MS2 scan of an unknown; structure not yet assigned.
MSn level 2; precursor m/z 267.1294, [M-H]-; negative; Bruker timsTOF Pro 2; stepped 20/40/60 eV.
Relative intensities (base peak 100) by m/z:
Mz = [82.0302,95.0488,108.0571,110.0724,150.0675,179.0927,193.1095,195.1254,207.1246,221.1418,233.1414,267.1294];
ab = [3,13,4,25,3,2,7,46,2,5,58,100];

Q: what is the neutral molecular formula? C12H20N4OS
Assigned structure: Cc1cc(NC(=O)CN2CCCSCC2)n(C)n1
